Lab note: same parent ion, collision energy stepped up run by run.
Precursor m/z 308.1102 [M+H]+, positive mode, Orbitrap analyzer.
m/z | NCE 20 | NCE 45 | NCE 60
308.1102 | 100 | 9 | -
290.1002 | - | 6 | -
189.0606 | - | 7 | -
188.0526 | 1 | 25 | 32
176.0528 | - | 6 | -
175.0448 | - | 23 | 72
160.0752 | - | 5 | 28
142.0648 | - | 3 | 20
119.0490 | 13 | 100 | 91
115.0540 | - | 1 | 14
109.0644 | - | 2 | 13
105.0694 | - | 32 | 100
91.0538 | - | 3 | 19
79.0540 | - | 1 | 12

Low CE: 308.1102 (C19H18NOS+) most intense. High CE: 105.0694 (C8H9+) most intense.
- Neutral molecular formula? C19H17NOS
- What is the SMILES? c1ccc2c(C)cc(SCC(=O)c3ccc(C)cc3)nc2c1
